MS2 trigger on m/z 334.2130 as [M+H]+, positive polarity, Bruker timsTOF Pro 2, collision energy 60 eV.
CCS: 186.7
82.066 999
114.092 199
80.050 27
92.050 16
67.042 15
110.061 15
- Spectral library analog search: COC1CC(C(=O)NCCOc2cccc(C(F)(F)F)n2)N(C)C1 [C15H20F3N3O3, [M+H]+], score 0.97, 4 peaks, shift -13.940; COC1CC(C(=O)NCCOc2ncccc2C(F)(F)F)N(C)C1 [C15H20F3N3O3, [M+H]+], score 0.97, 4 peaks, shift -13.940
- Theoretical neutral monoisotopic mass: 333.2052
- What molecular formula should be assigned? C18H27N3O3
- Enter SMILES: COC1CC(C(=O)N2CCC(Oc3cc(C)ccn3)CC2)N(C)C1
